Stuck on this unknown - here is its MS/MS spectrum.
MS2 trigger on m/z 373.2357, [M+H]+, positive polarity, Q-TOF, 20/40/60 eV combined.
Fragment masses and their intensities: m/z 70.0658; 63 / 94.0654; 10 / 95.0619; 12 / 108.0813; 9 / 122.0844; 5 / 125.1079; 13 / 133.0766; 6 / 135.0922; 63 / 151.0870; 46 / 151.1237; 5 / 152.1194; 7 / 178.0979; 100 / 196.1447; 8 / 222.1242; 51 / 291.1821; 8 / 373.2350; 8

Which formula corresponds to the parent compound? C19H28N6O2
Functional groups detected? urea, pyrrolidine, pyrazole
Canonical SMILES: C1(c2cnn(C)c2)CCCN1C(=O)NC(C)c1nc(C2CCCCC2)no1
